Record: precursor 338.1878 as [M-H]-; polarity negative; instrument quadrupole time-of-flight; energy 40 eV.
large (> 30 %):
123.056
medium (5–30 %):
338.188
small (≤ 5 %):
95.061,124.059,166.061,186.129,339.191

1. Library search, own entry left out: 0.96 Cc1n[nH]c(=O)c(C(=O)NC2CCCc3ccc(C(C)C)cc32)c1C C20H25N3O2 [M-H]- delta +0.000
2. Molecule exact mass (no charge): 339.1947
3. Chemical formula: C20H25N3O2
4. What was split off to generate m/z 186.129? C7H8N2O2
5. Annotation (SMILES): Cc1n[nH]c(=O)c(C(=O)NC2CC(C)(C)CCc3ccccc32)c1C
